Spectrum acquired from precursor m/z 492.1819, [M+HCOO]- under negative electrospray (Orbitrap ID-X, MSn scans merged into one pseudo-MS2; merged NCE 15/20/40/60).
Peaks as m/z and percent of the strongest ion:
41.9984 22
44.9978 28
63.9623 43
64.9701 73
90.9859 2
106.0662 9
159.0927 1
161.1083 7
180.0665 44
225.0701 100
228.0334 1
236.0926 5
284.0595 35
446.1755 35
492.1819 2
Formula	C22H29N3O5S
Smiles	COc1cc(OC)cc(C(=O)NCCCS(=O)(=O)N2CCN(c3ccccc3)CC2)c1
